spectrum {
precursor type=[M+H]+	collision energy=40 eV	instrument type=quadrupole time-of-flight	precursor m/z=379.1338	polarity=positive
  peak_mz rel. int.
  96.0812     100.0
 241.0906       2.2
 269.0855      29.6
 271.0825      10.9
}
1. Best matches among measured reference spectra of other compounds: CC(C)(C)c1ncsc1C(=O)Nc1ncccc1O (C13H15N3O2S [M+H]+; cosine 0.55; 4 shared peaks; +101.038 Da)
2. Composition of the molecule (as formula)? C18H20ClFN4O2
3. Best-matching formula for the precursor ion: C18H21ClFN4O2+
4. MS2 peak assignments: 269.0855 C13H15ClFN2O+; 96.0812 C6H10N+
5. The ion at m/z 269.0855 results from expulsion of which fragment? C5H6N2O
6. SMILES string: O=C(CN1CCCCC1c1noc(C2CC2)n1)Nc1cc(Cl)ccc1F
